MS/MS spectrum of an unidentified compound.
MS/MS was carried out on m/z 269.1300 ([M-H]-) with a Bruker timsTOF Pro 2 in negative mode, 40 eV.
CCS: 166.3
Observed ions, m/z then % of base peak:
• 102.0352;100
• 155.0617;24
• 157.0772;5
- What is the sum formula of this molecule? C16H18N2O2
- Tentative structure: c1(C2(NC(=O)C(O)C3CCC3)CC2)cccc(C#N)c1
